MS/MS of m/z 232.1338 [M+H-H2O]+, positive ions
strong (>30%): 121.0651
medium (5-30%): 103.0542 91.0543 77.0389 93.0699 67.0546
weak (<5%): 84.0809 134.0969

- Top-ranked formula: C14H19NO3
- Interpreted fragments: 121.0651 C8H9O+; 103.0542 C8H7+; 93.0699 C7H9+; 91.0543 C7H7+; 77.0389 C6H5+
- Anyone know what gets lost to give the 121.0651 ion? C6H9NO
- Write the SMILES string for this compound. CC(C(=O)NC1CCC(O)C1)c1cccc(O)c1
- Instrument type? Bruker timsTOF Pro 2
- CE: 40 eV
- Collision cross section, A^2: 153.6
